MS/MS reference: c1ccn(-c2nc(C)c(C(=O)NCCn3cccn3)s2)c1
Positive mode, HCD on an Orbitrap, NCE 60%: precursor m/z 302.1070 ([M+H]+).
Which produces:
**weak (≤ 5 %)** 44.9794; 62.0184; 95.0602 [C5H7N2+]; 135.0263; 97.0105; 149.0419; 165.0482 [C8H9N2S+]
**medium (5–30 %)** 67.0541; 150.0498; 191.0890; 123.0262; 234.0695 [C11H12N3OS+]; 125.0419
**strong (> 30 %)** 163.0324 [C8H7N2S+]; 191.0274 [C9H7N2OS+]; 122.0058; 137.0419; 95.0126; 70.9949; 119.0603
